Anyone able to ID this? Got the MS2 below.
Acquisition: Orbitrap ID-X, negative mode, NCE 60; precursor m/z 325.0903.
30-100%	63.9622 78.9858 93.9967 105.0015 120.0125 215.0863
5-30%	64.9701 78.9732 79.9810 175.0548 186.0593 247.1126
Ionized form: [M-H]-. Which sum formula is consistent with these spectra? C11H22N2O5S2. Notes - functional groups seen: methoxy; sulfonamide; piperidine. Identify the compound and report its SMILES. COC1(CNS(=O)(=O)C2CC2)CCN(S(C)(=O)=O)CC1.
